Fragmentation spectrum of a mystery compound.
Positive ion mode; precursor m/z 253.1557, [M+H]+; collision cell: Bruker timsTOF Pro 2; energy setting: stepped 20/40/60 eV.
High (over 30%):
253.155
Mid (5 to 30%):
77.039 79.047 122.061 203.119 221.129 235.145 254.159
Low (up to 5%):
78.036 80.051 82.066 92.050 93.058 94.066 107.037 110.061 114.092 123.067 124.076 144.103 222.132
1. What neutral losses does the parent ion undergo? CH4O (methanol) to 221.129
2. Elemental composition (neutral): C13H20N2O3
3. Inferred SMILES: COc1cccc(CN2CC(OC)CC2CO)n1
4. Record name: [(2S,4S)-4-methoxy-1-[(6-methoxypyridin-2-yl)methyl]pyrrolidin-2-yl]methanol
